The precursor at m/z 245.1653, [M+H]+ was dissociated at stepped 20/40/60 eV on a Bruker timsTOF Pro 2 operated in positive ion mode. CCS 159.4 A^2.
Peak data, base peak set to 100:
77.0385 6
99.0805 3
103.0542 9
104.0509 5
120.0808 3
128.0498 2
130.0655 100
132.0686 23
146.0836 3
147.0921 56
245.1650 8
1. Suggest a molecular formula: C15H20N2O
2. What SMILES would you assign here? Cc1[nH]c2ccccc2c1NC(=O)CC(C)(C)C
